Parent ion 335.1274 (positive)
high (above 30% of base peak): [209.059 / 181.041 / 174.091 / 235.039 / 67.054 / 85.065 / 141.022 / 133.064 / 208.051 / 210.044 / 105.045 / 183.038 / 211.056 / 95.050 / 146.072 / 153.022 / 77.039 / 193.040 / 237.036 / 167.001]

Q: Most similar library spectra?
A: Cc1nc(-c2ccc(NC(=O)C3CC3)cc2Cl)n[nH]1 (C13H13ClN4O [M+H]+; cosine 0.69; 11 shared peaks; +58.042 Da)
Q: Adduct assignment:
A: [M+H]+
Q: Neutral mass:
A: 334.1197
Q: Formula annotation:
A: C16H19ClN4O2
Q: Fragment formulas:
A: 235.039 C10H8ClN4O+, 209.059 C9H10ClN4+, 174.091 C11H12NO+
Q: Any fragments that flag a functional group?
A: 77.039 = phenyl
Q: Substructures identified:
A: amide, methoxy, benzene ring, aryl chloride
Q: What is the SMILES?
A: COCCC1(C(=O)Nc2ccc(-c3n[nH]c(C)n3)c(Cl)c2)CC1
Q: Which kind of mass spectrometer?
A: Bruker timsTOF Pro 2
Q: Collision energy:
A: 60 eV
Q: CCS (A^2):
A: 184.2
